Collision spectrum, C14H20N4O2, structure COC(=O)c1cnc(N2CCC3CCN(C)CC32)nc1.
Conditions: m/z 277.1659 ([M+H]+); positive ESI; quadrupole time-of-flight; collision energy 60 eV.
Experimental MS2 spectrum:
218.092 (133)[C11H12N3O2+] 166.062 (523)[C7H8N3O2+] 158.072 (175)[C9H8N3+] 137.035 (465)[C6H5N2O2+] 134.035 (195)[C6H4N3O+] 131.061 (111)[C8H7N2+] 124.112 (109)[C8H14N+] 114.091 (119) 108.081 (217)[C7H10N+] 107.025 (195)[C5H3N2O+] 96.081 (999)[C6H10N+] 94.065 (583)[C6H8N+] 82.065 (195)[C5H8N+] 81.057 (289)[C5H7N+] 80.050 (397)[C5H6N+] 79.054 (165)[C6H7+] 79.029 (122)[C4H3N2+] 77.039 (176)[C6H5+] 70.065 (112)[C4H8N+] 68.050 (267)[C4H6N+]
